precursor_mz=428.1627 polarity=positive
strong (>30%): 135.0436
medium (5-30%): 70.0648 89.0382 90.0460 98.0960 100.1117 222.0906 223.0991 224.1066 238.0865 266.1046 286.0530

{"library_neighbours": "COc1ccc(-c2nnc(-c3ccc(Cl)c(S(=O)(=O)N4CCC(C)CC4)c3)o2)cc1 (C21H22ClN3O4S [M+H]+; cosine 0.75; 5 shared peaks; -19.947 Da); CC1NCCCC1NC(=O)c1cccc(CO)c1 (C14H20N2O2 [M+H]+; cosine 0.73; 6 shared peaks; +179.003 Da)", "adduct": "[M+H]+", "neutral_mass": "427.1566", "formula": "C22H25N3O4S", "smiles": "COc1ccc(-c2nnc(-c3ccc(C)c(S(=O)(=O)N4CCCCCC4)c3)o2)cc1", "name": "1-{5-[5-(4-METHOXYPHENYL)-1,3,4-OXADIAZOL-2-YL]-2-METHYLBENZENESULFONYL}AZEPANE", "instrument": "Orbitrap ID-X", "collision_energy": "60% (normalized)"}
